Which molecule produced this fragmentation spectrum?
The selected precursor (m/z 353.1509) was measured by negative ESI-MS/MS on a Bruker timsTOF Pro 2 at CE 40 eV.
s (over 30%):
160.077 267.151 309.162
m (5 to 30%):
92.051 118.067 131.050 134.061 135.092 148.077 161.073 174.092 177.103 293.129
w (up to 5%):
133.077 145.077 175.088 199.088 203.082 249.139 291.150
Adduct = [M-H]-
Neutral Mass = 354.1580
Precursor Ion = C20H21N2O4-
Fragments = 309.162 C19H21N2O2-; 267.151 C17H19N2O-; 161.073 C9H9N2O-; 160.077 C10H10NO-; 118.067 C8H8N-
Neutral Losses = CO2 (carbon dioxide) to 309.162
Formula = C20H22N2O4
Rdbe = 11
Groups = carboxylic acid, amide, benzene ring
Smiles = CC(=O)Nc1cccc(C(C)NC(=O)CCc2ccc(C(=O)O)cc2)c1
